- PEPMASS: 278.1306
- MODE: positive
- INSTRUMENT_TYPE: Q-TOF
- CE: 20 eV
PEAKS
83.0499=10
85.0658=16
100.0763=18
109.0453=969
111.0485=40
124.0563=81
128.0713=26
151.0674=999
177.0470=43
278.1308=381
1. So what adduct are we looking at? [M+H]+
2. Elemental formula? C14H16FN3O2
3. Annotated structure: Fc1ccc(Cc2noc(NCC3CCCO3)n2)cc1
